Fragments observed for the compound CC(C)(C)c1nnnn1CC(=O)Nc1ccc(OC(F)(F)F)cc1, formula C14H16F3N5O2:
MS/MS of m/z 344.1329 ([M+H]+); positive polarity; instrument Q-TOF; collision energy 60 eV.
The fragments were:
n	Mass	height
1	68.995	7
2	75.023	3
3	77.039	40
4	78.033	4
5	83.029	9
6	93.057	12
7	95.029	16
8	97.045	5
9	104.050	30
10	109.045	19
11	120.045	9
12	121.053	13
13	124.056	14
14	127.098	5
15	132.046	5
16	133.052	5
17	162.029	34
18	175.037	15
19	176.033	7
20	190.048	100
